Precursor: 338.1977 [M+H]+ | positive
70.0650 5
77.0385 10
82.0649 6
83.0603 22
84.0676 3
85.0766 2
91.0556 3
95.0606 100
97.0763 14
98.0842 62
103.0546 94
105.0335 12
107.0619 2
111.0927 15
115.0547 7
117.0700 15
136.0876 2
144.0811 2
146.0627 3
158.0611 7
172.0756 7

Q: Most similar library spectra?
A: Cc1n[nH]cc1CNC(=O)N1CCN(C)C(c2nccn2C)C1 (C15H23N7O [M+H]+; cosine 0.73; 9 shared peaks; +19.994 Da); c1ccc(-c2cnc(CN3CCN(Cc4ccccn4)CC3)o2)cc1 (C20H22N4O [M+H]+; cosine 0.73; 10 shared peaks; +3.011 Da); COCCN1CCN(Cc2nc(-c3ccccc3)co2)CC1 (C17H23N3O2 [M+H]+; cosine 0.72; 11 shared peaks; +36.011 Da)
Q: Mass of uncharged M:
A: 337.1903
Q: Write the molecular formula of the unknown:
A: C19H23N5O
Q: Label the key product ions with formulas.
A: 172.0756 C11H10NO+, 158.0611 C10H8NO+, 111.0927 C6H11N2+, 98.0842 C5H10N2+, 97.0763 C5H9N2+, 95.0606 C5H7N2+, 83.0603 C4H7N2+, 77.0385 C6H5+
Q: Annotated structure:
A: Cn1ccnc1CN1CCN(Cc2ncc(-c3ccccc3)o2)CC1
Q: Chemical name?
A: 1-[(1-methyl-1H-imidazol-2-yl)methyl]-4-[(5-phenyl-1,3-oxazol-2-yl)methyl]piperazine
Q: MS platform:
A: Bruker timsTOF Pro 2
Q: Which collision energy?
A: 60 eV
Q: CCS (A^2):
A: 183.2
